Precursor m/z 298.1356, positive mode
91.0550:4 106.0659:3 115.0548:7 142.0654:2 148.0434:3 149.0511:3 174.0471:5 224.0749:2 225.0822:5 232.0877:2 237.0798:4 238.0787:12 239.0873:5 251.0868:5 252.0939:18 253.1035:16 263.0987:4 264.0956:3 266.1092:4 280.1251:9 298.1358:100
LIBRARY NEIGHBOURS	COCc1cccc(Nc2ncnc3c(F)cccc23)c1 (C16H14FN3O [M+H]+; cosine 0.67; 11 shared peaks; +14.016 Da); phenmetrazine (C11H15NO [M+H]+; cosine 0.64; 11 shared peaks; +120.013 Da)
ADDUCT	[M+H]+
CANDIDATE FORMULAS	C17H16FN3O (+2.0 ppm), C15H21FNO2P (-3.6 ppm), C9H20FN5O3S (+4.2 ppm), C11H18F3N3O3 (-5.7 ppm); 27 CHNOPSFCl formulas within 10 ppm
FORMULA	C17H16FN3O
PRECURSOR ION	C17H17FN3O+
RDBE	11
GROUPS	alcohol, aniline nitrogen, benzene ring, pyrimidine, aryl fluoride
SMILES	c1(Nc2ncnc3c(F)cccc23)cccc(CCCO)c1
NAME	3-{3-[(8-fluoroquinazolin-4-yl)amino]phenyl}propan-1-ol
INSTRUMENT	Bruker timsTOF Pro 2
COLLISION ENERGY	stepped 20/40/60 eV
CCS	172.7
